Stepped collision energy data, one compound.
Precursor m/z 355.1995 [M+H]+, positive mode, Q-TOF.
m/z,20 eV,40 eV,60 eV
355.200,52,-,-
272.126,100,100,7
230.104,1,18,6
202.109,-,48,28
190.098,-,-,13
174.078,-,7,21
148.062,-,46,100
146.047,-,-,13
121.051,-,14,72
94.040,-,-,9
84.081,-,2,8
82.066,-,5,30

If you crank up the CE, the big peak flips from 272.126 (C12H14N7O+) to 148.062 (C6H6N5+).
Neutral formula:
C17H22N8O
Predicted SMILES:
NC1(c2noc(C3CCN(c4ccc5nncn5n4)CC3)n2)CCCC1
